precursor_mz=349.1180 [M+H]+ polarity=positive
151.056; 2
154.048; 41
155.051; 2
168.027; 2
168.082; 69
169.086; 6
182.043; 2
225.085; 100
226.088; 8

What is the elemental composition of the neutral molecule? C15H16F4N2O3
Molecular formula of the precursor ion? C15H17F4N2O3+
Annotate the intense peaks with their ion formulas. 225.085 C8H12F3N2O2+; 168.082 C9H11FNO+; 154.048 C5H7F3NO+
Notes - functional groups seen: amide; benzene ring; trifluoromethyl; aryl fluoride
Structure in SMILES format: CC(C)(NC(=O)C(F)(F)F)C(=O)N1CCOc2cccc(F)c2C1
MS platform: Bruker timsTOF Pro 2
Energy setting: 20 eV
Collision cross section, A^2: 169.8
